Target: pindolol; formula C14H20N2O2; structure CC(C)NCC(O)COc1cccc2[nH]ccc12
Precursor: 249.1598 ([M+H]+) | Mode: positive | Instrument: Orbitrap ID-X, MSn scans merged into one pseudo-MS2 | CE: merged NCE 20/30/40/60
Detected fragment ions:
30-100%: m/z 56.0495, 116.1069, 172.0758, 249.1599
5-30%: m/z 72.0807, 74.0600, 144.0808, 146.0600
